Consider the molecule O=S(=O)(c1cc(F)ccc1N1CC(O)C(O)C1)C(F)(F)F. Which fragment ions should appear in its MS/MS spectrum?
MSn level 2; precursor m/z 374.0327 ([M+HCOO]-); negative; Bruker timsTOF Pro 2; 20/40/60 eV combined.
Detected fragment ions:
- Large [>30%]: 328.027, 258.024, 284.001, 132.957
- Medium [5-30%]: 201.998, 374.034, 82.961, 194.063, 68.995, 229.994
- Small [<5%]: 176.052, 150.035, 240.014, 230.029, 188.991, 79.958, 136.020
